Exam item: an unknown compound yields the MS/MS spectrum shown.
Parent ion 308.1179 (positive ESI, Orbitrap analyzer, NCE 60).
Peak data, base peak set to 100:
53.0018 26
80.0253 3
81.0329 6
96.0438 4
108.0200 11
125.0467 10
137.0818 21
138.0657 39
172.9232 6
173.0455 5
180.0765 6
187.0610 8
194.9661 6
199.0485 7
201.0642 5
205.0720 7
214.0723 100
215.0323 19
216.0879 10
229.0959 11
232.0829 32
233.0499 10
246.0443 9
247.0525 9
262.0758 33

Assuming [M+H]+, what neutral mass results? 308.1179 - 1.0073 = 307.1106 Da.
Within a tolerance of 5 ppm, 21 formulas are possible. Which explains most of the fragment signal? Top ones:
C13H17N5O2S +1.1 ppm, 92%
C10H21ClF3N3S +3.1 ppm, 55%
C8H12F3N9O -3.5 ppm, 73%
C8H18ClN9S +3.9 ppm, 71%
The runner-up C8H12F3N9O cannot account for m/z 246.0443, which C13H17N5O2S explains as C10H8N5OS+.
Top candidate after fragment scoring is C13H17N5O2S at +1.1 ppm with RDBE 8.
Fragment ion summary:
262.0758 C11H12N5OS+, loss of ethanol (C2H6O)
233.0499 C10H9N4OS+, loss of C3H9NO
232.0829 C10H10N5O2+, loss of C3H8S
216.0879 C10H10N5O+, loss of C3H8OS
214.0723 C10H8N5O+, loss of C3H10OS
138.0657 C6H8N3O+, loss of C7H10N2OS
53.0018 C3HO+, loss of C10H17N5OS
Which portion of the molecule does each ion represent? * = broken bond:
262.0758 *C(=O)c1cnc(SC)nc1Nc1cc(C)nn1C
232.0829 *OC(=O)c1cnc(*)nc1Nc1cc(C)nn1C
216.0879 *C(=O)c1cnc(*)nc1Nc1cc(C)nn1C
214.0723 *C(=O)c1cnc(*)nc1Nc1cc(C)nn1C
Record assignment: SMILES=CCOC(=O)c1cnc(SC)nc1Nc1cc(C)nn1C; formula=C13H17N5O2S
